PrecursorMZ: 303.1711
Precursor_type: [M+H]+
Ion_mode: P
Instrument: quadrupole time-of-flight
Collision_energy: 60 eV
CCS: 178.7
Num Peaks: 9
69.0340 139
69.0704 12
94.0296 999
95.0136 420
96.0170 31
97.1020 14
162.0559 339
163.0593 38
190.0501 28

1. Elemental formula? C17H22N2O3
2. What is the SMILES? Cc1oc(-c2ccco2)nc1CC(=O)NC1CCC(C)CC1
3. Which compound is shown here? 2-[2-(furan-2-yl)-5-methyl-1,3-oxazol-4-yl]-N-[(1r,4r)-4-methylcyclohexyl]acetamide
